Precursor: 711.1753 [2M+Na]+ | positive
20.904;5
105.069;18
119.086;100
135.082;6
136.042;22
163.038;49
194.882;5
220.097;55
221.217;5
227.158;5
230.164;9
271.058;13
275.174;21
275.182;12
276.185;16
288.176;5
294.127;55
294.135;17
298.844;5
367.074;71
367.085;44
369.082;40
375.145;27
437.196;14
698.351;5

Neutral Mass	344.0928
Formula	C18H17ClN2O3
Fragments	220.097 C12H14NO3+; 105.069 C8H9+
Rdbe	11
Smiles	CN1CCN(C(=O)c2cccc3c2OCCO3)c2cc(Cl)ccc21
Instrument	Bruker timsTOF Pro 2
Collision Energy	60 eV
Ccs	254.5
